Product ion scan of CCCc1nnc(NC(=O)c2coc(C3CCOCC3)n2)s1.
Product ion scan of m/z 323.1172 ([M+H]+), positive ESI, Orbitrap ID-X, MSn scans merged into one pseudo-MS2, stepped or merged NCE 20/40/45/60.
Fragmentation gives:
m/z 55.0291 y 9.4; m/z 65.0385 y 7.9 label C5H5+; m/z 67.0541 y 15.3 label C5H7+; m/z 79.0541 y 11.9; m/z 87.0011 y 33.0 label C2H3N2S+; m/z 94.0651 y 23.1 label C6H8N+; m/z 96.0807 y 10.7 label C6H10N+; m/z 106.0651 y 12.9 label C7H8N+; m/z 122.0600 y 13.9 label C7H8NO+; m/z 124.0757 y 12.1 label C7H10NO+; m/z 134.0601 y 9.4 label C8H8NO+; m/z 138.0549 y 8.3 label C7H8NO2+; m/z 142.0070 y 10.7 label C4H4N3OS+; m/z 150.0550 y 48.9 label C8H8NO2+; m/z 152.0706 y 24.0 label C8H10NO2+; m/z 162.0551 y 8.7 label C9H8NO2+; m/z 180.0658 y 8.5 label C9H10NO3+; m/z 198.0761 y 94.9; m/z 211.0650 y 66.7 label C8H11N4OS+; m/z 323.1172 y 100.0 label C14H19N4O3S+
